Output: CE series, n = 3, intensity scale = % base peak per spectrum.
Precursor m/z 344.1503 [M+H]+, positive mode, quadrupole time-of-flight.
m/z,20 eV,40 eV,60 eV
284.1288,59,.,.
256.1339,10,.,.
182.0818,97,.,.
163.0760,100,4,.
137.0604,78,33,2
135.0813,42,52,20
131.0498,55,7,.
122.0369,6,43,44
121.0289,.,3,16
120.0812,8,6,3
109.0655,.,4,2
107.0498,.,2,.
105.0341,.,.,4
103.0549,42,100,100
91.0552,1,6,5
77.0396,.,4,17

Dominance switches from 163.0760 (C10H11O2+) to 103.0549 (C8H7+) across the collision energy range.
Fragment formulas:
284.1288 C17H18NO3+; 182.0818 C9H12NO3+; 163.0760 C10H11O2+; 137.0604 C8H9O2+; 135.0813 C9H11O+; 131.0498 C9H7O+; 122.0369 C7H6O2+; 121.0289 C7H5O2+
Deduce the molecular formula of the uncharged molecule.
C19H21NO5
Any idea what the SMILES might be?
COC(=O)C(C)(NC(=O)COc1ccccc1OC)c1ccccc1
Known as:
methyl 2-[2-(2-methoxyphenoxy)acetamido]-2-phenylpropanoate
